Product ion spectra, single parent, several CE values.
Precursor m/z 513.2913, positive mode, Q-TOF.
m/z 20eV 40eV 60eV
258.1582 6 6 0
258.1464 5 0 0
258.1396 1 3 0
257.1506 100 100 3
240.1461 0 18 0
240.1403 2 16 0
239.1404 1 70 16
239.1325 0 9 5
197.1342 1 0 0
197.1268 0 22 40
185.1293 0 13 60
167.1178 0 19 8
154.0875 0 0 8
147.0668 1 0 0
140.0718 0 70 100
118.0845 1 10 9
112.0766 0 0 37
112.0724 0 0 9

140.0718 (C7H10NO2+) becomes the base peak at high energy, while 257.1506 (C12H21N2O4+) holds that role at low energy.
By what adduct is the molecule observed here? [2M+H]+. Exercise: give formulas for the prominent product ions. 257.1506 C12H21N2O4+; 239.1404 C12H19N2O3+; 197.1268 C10H17N2O2+; 185.1293 C9H17N2O2+; 167.1178 C9H15N2O+; 140.0718 C7H10NO2+; 118.0845 C5H12NO2+; 112.0766 C6H10NO+. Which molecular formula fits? C12H20N2O4. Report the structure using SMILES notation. CCN(CCC(=O)O)C(=O)C1CCN(C)C(=O)C1.
